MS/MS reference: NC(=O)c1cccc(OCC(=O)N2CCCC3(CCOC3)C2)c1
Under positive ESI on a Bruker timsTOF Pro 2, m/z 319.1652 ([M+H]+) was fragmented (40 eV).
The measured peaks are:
79.0547 36 C6H7+
81.0704 42 C6H9+
95.0864 21 C7H11+
105.0704 33 C8H9+
107.0495 62 C7H7O+
109.0656 69 C7H9O+
112.0761 19 C6H10NO+
122.0612 19 C7H8NO+
122.0976 27 C8H12N+
124.0773 16 C7H10NO+
126.0923 21 C7H12NO+
135.0443 63 C8H7O2+
138.0917 21 C8H12NO+
140.1081 100 C8H14NO+
152.1084 34 C9H14NO+
154.1234 31 C9H16NO+
161.0236 18 C9H5O3+
178.0879 33 C10H12NO2+
274.1456 17 C16H20NO3+
302.1389 66 C17H20NO4+
Ion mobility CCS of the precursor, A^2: 168.8
